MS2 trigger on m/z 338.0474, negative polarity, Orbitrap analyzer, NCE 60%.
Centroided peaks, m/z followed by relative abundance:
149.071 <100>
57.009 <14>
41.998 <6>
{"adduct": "[M+Cl]-", "formula": "C15H14ClN3O2", "smiles": "c1ccc(C)c(C(=O)NNC(=O)Nc2ccc(Cl)cc2)c1"}
